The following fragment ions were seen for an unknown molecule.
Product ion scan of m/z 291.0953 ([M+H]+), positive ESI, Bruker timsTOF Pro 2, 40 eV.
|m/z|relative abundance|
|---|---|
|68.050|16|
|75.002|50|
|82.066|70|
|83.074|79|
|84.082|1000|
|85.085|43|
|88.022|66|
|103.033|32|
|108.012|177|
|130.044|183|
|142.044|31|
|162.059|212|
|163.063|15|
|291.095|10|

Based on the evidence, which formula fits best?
C10H18N4O2S2
Annotation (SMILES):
CCc1nsc(NC2CCN(S(C)(=O)=O)CC2)n1
